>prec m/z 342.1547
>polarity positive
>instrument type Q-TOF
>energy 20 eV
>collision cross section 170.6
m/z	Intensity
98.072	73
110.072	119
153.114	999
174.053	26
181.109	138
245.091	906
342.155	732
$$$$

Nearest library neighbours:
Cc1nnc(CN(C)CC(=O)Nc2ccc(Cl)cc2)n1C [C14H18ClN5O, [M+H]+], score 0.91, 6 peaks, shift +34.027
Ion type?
[M+H]+
What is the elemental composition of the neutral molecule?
C15H18F3N5O
Label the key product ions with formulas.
245.091 C11H12F3N2O+; 181.109 C8H13N4O+; 98.072 C4H8N3+
Any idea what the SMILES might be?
Cc1nnc(CN(C)CC(=O)Nc2cccc(C(F)(F)F)c2)n1C
